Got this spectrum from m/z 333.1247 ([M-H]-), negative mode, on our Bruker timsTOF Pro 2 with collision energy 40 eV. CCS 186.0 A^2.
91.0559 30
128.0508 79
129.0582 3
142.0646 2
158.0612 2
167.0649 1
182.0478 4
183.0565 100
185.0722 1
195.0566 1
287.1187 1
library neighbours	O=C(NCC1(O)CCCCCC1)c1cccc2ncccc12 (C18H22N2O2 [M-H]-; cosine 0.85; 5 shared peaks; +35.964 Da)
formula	C20H18N2O3
fragments	183.0565 C11H7N2O-; 128.0508 C9H6N-; 91.0559 C7H7-
smiles	O=C(O)CN(CCc1ccccc1)C(=O)c1cccc2cnccc12
